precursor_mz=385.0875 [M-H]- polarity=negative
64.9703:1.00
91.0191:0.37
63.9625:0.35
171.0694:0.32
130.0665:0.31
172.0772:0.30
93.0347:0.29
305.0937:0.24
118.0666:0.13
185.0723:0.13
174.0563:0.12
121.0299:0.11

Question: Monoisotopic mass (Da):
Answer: 386.0936
Question: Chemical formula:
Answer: C19H18N2O5S
Question: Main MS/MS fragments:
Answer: 91.0191 C6H3O-; 64.9703 HO2S-; 63.9625 O2S-
Question: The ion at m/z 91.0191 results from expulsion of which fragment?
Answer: C13H14N2O4S
Question: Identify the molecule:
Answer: N-[(2H-1,3-BENZODIOXOL-5-YL)METHYL]-4-(3,5-DIMETHYL-1,2-OXAZOL-4-YL)BENZENE-1-SULFONAMIDE
Question: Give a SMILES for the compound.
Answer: Cc1noc(C)c1-c1ccc(S(=O)(=O)NCc2ccc3c(c2)OCO3)cc1
Question: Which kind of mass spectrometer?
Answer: Orbitrap ID-X
Question: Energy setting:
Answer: NCE 60
